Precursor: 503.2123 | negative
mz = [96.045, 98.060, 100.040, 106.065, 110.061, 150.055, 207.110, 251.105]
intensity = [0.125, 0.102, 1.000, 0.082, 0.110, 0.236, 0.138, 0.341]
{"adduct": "[2M-H]-", "neutral_mass": "252.1110", "formula": "C12H16N2O4", "fragments": "251.105 C12H15N2O4-; 150.055 C8H8NO2-; 110.061 C6H8NO-; 100.040 C4H6NO2-; 96.045 C5H6NO-", "smiles": "Cc1noc(C)c1CCC(=O)NC1(C(=O)O)CC1", "instrument": "Bruker timsTOF Pro 2", "collision_energy": "60 eV"}
